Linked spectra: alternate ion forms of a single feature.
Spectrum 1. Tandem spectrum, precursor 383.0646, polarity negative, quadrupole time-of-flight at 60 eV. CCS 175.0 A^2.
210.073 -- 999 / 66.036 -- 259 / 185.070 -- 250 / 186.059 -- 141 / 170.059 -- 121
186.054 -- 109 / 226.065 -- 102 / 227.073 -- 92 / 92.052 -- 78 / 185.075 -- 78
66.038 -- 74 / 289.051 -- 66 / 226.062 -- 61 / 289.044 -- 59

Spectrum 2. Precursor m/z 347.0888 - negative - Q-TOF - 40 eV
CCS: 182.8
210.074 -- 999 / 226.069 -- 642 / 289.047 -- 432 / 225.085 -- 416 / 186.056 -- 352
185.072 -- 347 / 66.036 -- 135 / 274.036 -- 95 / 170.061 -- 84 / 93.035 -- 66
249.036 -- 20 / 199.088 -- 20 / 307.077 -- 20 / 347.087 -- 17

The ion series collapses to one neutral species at 348.0952 from 383.0646 as [M+Cl]-; 348.0961 from 347.0888 as [M-H]-.
Question: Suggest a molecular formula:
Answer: C14H18F2N2O4S
Question: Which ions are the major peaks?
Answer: from the [M+Cl]- precursor, 210.073 C11H10F2NO-, 186.059 C8H12NO2S-
Question: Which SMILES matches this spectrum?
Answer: CC(O)CNS(=O)(=O)c1ccc(C(=O)N2CC(F)C(F)C2)cc1
